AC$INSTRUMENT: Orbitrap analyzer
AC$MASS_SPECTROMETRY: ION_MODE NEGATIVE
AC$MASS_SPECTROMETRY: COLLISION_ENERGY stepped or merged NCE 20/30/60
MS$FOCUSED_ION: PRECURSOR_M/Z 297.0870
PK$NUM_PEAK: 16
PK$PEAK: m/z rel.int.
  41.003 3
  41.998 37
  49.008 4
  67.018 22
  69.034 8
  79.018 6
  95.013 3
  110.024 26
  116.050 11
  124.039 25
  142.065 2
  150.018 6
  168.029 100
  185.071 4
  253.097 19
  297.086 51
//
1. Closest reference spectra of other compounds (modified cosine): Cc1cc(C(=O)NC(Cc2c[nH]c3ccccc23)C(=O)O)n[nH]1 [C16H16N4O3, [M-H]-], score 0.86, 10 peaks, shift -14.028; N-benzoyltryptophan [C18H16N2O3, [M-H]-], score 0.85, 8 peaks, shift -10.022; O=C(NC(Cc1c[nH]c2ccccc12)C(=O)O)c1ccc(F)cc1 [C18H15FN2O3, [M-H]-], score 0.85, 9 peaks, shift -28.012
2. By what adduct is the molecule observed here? [M-H]-
3. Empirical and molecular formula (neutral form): C16H14N2O4
4. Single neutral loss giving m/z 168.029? C9H7N
5. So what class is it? Carboxylic acids and derivatives / Amino acids, peptides, and analogues
6. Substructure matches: carboxylic acid, amide, benzene ring, indole, furan
7. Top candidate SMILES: O=C(NC(Cc1c[nH]c2ccccc12)C(=O)O)c1ccco1
